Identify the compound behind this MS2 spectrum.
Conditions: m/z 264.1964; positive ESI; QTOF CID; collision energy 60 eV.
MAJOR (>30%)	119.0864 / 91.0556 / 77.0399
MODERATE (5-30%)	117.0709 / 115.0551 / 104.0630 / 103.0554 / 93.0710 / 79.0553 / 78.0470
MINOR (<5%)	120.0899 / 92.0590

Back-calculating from [M+H]+, 264.1964 - 1.0073 yields a neutral mass of 263.1891 Da.
Accurate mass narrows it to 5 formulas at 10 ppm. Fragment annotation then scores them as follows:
C9H25N7S -0.3 ppm, 0%
C16H25NO2 +2.3 ppm, 56%
C9H22FN7O +8.1 ppm, 9%
The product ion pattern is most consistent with C16H25NO2 (mass error +2.3 ppm, RDBE 5).
Interpreting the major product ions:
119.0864 C9H11+, loss of C7H15NO2
117.0709 C9H9+, loss of C7H17NO2
104.0630 C8H8+, loss of C8H18NO2
91.0556 C7H7+, loss of C9H19NO2; benzyl/tropylium
77.0399 C6H5+, loss of C10H21NO2; phenyl
Output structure Cc1cccc(C)c1CNC1(CCO)CCOCC1, formula C16H25NO2.
